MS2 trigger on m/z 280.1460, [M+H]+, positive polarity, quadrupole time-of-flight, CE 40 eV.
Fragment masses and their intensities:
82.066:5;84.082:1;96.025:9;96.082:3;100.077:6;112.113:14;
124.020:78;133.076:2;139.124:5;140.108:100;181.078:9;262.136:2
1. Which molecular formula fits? C14H18FN3O2
2. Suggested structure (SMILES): CC(CNC(=O)c1ccncc1F)N1CCCCC1=O
